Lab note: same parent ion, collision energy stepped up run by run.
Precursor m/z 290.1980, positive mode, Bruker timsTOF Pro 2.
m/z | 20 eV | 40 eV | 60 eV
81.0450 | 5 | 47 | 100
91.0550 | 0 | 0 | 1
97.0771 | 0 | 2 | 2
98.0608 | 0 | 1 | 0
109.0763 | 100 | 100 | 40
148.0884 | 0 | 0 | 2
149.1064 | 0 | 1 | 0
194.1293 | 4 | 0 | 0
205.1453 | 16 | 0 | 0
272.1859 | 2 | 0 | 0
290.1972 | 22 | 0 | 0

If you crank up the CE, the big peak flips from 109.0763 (C6H9N2+) to 81.0450 (C4H5N2+).
{"adduct": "[M+H]+", "fragments": "109.0763 C6H9N2+, 81.0450 C4H5N2+", "formula": "C15H23N5O", "smiles": "C1(c2cnn(C)c2C)OCCC1NCc1cnn(CC)c1"}
